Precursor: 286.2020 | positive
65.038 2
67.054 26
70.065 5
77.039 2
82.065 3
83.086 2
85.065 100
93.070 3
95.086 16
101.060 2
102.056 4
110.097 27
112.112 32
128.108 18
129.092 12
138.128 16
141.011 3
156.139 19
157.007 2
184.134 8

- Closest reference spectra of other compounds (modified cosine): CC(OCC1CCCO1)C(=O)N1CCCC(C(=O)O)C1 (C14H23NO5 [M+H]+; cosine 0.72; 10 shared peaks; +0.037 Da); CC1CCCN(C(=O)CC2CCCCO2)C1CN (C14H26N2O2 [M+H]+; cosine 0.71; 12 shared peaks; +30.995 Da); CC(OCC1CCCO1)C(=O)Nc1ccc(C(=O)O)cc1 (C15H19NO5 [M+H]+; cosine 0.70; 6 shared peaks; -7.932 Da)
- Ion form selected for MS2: [M+H]+
- Possible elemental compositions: C15H27NO4 (+2.5 ppm), C16H28FNS (+7.3 ppm), C8H24FN7O3 (+7.9 ppm), C15H28ClN3 (-8.6 ppm); 6 CHNOPSFCl formulas within 10 ppm
- What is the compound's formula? C15H27NO4
- Assign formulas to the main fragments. 156.139 C9H18NO+, 112.112 C7H14N+, 110.097 C7H12N+, 85.065 C5H9O+, 67.054 C5H7+
- Predicted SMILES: CCC1(O)CCN(C(=O)C(C)OCC2CCCO2)CC1
- Which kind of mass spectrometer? Bruker timsTOF Pro 2
- Collision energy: 40 eV
- CCS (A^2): 167.3
